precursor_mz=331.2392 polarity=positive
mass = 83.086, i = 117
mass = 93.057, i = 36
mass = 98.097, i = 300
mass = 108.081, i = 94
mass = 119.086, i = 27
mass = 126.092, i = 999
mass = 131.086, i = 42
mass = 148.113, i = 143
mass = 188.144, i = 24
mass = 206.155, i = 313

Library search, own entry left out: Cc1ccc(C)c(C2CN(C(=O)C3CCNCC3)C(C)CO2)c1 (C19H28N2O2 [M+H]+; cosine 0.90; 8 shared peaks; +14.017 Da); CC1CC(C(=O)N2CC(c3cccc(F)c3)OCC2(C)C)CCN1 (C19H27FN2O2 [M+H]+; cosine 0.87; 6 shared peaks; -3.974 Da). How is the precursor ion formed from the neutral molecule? [M+H]+. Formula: C20H30N2O2. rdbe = 7. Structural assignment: Cc1ccc(C)c(C2CN(C(=O)C3CCNC(C)C3)C(C)CO2)c1. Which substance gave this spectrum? 2-(2,5-dimethylphenyl)-5-methyl-4-[(2S,4S)-2-methylpiperidine-4-carbonyl]morpholine. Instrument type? Bruker timsTOF Pro 2. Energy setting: 40 eV.
